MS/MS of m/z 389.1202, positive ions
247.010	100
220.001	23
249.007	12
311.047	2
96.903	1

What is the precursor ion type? [M+H]+. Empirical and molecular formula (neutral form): C19H21ClN4OS. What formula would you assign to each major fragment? 247.010 C12H8ClN2S+. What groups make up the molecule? amide; tertiary amine; benzene ring; piperidine; imidazole; thiazole; aryl chloride. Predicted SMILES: CNC(=O)C1CCN(Cc2c(-c3ccc(Cl)cc3)nc3sccn23)CC1. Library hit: 1-{[6-(4-chlorophenyl)imidazo[2,1-b][1,3]thiazol-5-yl]methyl}-N-methylpiperidine-4-carboxamide. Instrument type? Bruker timsTOF Pro 2. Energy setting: 40 eV. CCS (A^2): 254.8.
